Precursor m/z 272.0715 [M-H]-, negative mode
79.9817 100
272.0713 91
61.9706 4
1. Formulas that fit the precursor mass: C10H15N3O4S (+1.6 ppm), C13H11F4NO (+4.0 ppm), C15H12FNO3 (-4.9 ppm); 37 CHNOPSFCl formulas within 10 ppm
2. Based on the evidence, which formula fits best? C10H15N3O4S
3. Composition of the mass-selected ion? C10H14N3O4S-
4. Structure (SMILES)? C(C)(CNC(=O)c1cccnc1OC)S(N)(=O)=O
5. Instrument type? Bruker timsTOF Pro 2
6. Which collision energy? 20 eV
7. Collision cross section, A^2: 160.6
